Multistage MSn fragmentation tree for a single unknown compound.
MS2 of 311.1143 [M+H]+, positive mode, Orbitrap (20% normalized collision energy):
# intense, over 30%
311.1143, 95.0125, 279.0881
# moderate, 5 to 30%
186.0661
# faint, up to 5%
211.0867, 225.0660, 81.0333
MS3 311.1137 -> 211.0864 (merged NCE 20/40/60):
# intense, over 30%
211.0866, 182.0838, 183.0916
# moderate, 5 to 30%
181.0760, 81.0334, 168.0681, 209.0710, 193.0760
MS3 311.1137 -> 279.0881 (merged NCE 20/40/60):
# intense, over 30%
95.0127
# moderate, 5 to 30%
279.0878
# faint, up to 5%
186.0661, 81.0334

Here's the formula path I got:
C16H15N4O3+ -(CH4O)-> C15H11N4O2+
1. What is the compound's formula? C16H14N4O3
2. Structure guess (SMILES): COCc1nc2ccccc2n1Cc1noc(-c2ccco2)n1
